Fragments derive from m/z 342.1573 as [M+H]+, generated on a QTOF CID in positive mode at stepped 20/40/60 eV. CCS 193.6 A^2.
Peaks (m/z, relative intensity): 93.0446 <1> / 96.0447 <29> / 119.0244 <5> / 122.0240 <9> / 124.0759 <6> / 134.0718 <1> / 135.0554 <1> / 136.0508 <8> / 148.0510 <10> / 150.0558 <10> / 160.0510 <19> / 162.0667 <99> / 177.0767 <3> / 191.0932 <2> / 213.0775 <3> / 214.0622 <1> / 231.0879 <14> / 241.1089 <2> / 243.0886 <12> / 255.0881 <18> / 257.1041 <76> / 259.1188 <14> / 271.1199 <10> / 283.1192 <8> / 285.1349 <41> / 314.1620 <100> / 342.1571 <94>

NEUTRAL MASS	341.1488
FRAGMENTS	314.1620 C16H20N5O2+; 257.1041 C13H13N4O2+; 162.0667 C8H8N3O+
NEUTRAL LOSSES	CO (carbon monoxide) to 314.1620
FORMULA	C17H19N5O3
RDBE	11
SMILES	O=C1CN(c2ccc(NC(=O)c3coc(C4CCC4)n3)cn2)CCN1
